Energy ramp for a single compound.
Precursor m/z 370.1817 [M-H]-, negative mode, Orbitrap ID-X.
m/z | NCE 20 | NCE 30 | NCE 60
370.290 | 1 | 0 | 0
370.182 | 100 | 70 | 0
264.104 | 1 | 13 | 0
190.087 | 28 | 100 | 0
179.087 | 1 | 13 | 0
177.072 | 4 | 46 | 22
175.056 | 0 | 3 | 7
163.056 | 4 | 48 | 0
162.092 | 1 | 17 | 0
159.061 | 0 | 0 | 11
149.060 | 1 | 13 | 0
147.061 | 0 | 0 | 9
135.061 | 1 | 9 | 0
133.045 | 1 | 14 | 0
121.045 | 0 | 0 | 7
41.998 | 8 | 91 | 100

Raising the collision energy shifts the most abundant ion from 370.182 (C22H25FNO3-) to 41.998 (CNO-).
1. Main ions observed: 264.104 C14H15FNO3-, 190.087 C11H12NO2-, 177.072 C11H10FO-, 162.092 C10H12NO-, 159.061 C11H8F-, 133.045 C9H6F-, 41.998 CNO-
2. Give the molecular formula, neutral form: C22H26FNO3
3. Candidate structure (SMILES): Cc1cc(C)cc(C(O)CNC(=O)C2(c3ccc(F)cc3)CCOCC2)c1
4. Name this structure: N-[2-(3,5-dimethylphenyl)-2-hydroxyethyl]-4-(4-fluorophenyl)oxane-4-carboxamide
